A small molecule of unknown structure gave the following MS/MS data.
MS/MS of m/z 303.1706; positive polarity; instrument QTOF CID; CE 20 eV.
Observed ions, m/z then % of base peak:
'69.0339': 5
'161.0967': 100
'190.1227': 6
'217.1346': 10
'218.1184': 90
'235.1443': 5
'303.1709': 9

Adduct [M+H-NH3]+ -> M = 303.1706 + 16.0193 = 319.1899 Da
Accurate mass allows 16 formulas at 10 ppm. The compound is C17H25N3O3 (+0.9 ppm, 7 rings plus double bonds).
Going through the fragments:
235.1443 C13H19N2O2+, loss of C4H4O
218.1184 C13H16NO2+, loss of C4H7NO
217.1346 C13H17N2O+, loss of C4H6O2
190.1227 C12H16NO+, loss of C5H7NO2
161.0967 C11H13O+, loss of C6H10N2O2
69.0339 C4H5O+, loss of C13H18N2O2
Possible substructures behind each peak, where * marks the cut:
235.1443 *NC(=O)CNC(=O)c1ccc(C(C)(C)C)cc1
218.1184 *C(=O)CNC(=O)c1ccc(C(C)(C)C)cc1
190.1227 *CNC(=O)c1ccc(C(C)(C)C)cc1
161.0967 *C(=O)c1ccc(C(C)(C)C)cc1
In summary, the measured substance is CC(CC(N)=O)NC(=O)CNC(=O)c1ccc(C(C)(C)C)cc1, of composition C17H25N3O3.
